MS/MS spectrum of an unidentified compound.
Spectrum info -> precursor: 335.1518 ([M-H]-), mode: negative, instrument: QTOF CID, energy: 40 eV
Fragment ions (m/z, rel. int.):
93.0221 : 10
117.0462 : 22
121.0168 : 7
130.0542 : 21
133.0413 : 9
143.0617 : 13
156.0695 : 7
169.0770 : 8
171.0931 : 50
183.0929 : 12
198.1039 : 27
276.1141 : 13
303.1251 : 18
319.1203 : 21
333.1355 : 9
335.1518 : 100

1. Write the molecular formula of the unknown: C19H20N4O2
2. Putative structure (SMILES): COc1ccc(C(=O)N2CCCC(c3nc4ccccc4[nH]3)C2)cn1
